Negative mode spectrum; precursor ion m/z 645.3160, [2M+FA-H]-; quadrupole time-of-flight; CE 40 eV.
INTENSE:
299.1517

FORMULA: C16H20N4O2
FRAGMENTS: 299.1517 C16H19N4O2-
